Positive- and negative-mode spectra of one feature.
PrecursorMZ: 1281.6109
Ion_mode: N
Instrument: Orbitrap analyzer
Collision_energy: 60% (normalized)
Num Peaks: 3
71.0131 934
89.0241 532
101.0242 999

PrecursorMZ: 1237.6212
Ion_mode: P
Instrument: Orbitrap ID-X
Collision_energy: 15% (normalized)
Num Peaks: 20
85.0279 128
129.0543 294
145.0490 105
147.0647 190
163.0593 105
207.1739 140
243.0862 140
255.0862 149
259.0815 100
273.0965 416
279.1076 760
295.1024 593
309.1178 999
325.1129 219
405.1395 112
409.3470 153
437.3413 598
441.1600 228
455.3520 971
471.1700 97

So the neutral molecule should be 1236.6127 from 1281.6109 as [M+HCOO]-; 1236.6139 from 1237.6212 as [M+H]+.
1. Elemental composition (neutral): C59H96O27
2. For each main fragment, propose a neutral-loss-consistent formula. from the [M+H]+ precursor, 309.1178 C12H21O9+, 295.1024 C11H19O9+, 279.1076 C11H19O8+, 273.0965 C12H17O7+, 129.0543 C6H9O3+
3. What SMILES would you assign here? CC1OC(OCC2OC(OCC3OC(OC(=O)C45CCC(C)(C)CC4C4=CCC6C7(C)CCC(OC8OCC(O)C(O)C8OC8OC(CO)C(O)C(O)C8O)C(C)(CO)C7CCC6(C)C4(C)CC5)C(O)C(O)C3O)C(O)C(O)C2O)C(O)C(O)C1O
4. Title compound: Cauloside F
5. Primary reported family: Ranunculaceae
